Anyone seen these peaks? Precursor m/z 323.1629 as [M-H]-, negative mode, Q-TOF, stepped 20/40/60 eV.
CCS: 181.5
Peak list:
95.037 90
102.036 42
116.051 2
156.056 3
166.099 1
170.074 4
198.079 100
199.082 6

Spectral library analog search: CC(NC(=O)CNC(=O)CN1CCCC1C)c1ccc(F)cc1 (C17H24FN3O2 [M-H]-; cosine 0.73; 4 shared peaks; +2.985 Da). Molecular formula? C17H20N6O. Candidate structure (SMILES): N#Cc1ccc(Cn2cnc(NC(=O)NCCC3CCC3)n2)cc1.
